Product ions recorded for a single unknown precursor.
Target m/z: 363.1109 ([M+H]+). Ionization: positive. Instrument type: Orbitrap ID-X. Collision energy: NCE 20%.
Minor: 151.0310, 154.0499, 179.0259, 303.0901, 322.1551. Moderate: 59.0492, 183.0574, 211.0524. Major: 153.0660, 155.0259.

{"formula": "C18H19ClN2O4", "smiles": "CCC(NC(=O)c1cc(C2CC2)on1)(C(=O)OC)c1ccc(Cl)cc1"}
